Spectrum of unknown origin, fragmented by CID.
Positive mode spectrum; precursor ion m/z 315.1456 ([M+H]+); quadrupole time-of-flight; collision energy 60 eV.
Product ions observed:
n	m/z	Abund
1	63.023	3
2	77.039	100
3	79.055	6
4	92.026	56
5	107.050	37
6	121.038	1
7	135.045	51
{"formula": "C16H18N4O3", "rdbe": "10", "groups": "amide; methoxy; benzene ring; pyrimidine", "smiles": "c1(C(=O)NCCNC(=O)c2ccc(OC)cc2)cncnc1C"}
